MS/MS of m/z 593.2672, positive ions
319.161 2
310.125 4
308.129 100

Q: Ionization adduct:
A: [2M+Na]+
Q: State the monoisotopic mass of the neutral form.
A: 285.1399
Q: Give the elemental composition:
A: C14H23NO3S
Q: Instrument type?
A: Bruker timsTOF Pro 2
Q: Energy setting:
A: 20 eV
Q: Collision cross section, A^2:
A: 261.1
